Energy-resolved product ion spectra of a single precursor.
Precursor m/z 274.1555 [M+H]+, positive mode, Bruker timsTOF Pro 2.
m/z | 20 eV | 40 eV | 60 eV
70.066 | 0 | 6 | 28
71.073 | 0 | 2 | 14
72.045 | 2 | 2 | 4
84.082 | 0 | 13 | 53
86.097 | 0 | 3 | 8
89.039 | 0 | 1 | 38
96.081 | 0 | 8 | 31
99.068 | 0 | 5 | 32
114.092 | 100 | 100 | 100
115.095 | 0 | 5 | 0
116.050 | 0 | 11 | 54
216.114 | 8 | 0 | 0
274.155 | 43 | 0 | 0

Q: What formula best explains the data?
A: C15H19N3O2
Q: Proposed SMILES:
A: CC1CN(CC(=O)NCc2cccc(C#N)c2)CCO1
Q: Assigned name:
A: N-[(3-cyanophenyl)methyl]-2-(2-methylmorpholin-4-yl)acetamide
